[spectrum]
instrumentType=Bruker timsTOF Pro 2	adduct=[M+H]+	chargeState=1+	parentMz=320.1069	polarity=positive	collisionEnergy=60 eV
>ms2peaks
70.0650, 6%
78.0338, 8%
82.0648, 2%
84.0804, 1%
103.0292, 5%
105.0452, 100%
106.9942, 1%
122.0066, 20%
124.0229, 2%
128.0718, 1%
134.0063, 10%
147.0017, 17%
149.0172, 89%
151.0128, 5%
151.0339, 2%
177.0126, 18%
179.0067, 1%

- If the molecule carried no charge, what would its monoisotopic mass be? 319.0991
- Formula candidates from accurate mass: C13H11F2N7O (+1.0 ppm), C15H17N3O3S (+1.8 ppm), C14H22ClNO3S (-4.0 ppm); 60 CHNOPSFCl formulas within 10 ppm
- Chemical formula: C15H17N3O3S
- Can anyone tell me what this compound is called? methyl 2-(1-{3-aminothieno[2,3-b]pyridine-2-carbonyl}pyrrolidin-2-yl)acetate
- Proposed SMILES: COC(=O)CC1CCCN1C(=O)c1sc2ncccc2c1N
